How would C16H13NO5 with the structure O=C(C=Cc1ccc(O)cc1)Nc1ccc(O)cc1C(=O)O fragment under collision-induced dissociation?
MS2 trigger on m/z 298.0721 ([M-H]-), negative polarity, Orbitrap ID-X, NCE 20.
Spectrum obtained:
Mz: 298.0707 int: 79, Mz: 254.0815 int: 100 id: C15H12NO3-, Mz: 236.0712 int: 8 id: C15H10NO2-, Mz: 226.0870 int: 14 id: C14H12NO2-, Mz: 178.0146 int: 13 id: C8H4NO4-, Mz: 160.0406 int: 26 id: C9H6NO2-, Mz: 145.0297 int: 9 id: C9H5O2-, Mz: 134.0250 int: 3 id: C7H4NO2-, Mz: 119.0504 int: 2 id: C8H7O-
